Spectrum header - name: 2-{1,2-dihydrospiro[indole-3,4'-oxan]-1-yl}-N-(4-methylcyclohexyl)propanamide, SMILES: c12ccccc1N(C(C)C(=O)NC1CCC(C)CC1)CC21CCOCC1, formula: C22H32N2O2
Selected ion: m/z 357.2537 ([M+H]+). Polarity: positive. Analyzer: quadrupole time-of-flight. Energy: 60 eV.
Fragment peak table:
Peak	MZ	relative abundance	assignment
1	216.1390	100	C14H18NO+
2	130.0655	39	C9H8N+
3	144.0812	36	C10H10N+
4	170.0968	25	C12H12N+
5	157.0889	21	C11H11N+
6	158.0964	19	C11H12N+
7	143.0735	16	C10H9N+
8	172.1127	15	C12H14N+
9	156.0816	14	C11H10N+
10	188.1074	12	C12H14NO+
11	132.0809	11	C9H10N+
12	168.0813	8	C12H10N+
13	118.0653	7	C8H8N+
14	106.0654	6	C7H8N+
15	182.0965	6	C13H12N+
16	183.1038	6	C13H13N+
17	169.0880	5	C12H11N+
18	186.1277	5	C13H16N+
19	146.0961	5	C10H12N+
20	117.0575	4	C8H7N+
CCS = 195.6
